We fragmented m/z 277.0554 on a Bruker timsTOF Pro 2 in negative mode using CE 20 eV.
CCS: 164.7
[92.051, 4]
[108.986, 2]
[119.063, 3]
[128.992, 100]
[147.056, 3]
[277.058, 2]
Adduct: [M-H]-
Candidate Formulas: C14H12ClFN2O (+1.6 ppm), C9H17F3O2S2 (+1.7 ppm), C12H8F2N4O2 (+4.1 ppm), C8H15N4O3PS (+8.7 ppm); 44 CHNOPSFCl formulas within 10 ppm
Formula: C14H12ClFN2O
Fragments: 147.056 C8H7N2O-; 128.992 C6H3ClF-; 92.051 C6H6N-
Smiles: Cc1ccc(CNC(=O)c2ccc(Cl)cc2F)cn1
